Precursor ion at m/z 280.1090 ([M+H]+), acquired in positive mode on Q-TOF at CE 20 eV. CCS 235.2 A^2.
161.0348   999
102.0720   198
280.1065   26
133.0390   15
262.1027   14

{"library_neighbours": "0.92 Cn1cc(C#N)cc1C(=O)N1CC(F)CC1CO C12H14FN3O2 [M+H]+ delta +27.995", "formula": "C13H14FN3O3", "fragments": "161.0348 C8H5N2O2+; 102.0720 C5H9FN+", "groups": "amide, alcohol, benzene ring, pyrrolidine, imidazole", "smiles": "O=C(c1ccc2[nH]c(=O)[nH]c2c1)N1CC(F)CC1CO", "name": "5-[(2S,4S)-4-fluoro-2-(hydroxymethyl)pyrrolidine-1-carbonyl]-2,3-dihydro-1H-1,3-benzodiazol-2-one"}
